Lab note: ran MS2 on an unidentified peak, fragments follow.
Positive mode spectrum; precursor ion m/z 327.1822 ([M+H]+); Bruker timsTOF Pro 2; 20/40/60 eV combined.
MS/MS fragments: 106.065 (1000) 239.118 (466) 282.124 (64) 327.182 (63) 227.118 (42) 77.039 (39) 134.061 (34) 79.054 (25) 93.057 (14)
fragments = 282.124 C16H16N3O2+; 239.118 C15H15N2O+; 227.118 C14H15N2O+; 106.065 C7H8N+; 77.039 C6H5+
neutral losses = C2H7N (dimethylamine or ethylamine) to 282.124
formula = C18H22N4O2
name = N-(4-{[(ethylcarbamoyl)amino]methyl}phenyl)-3-(pyridin-3-yl)propanamide
smiles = CCNC(=O)NCc1ccc(NC(=O)CCc2cccnc2)cc1
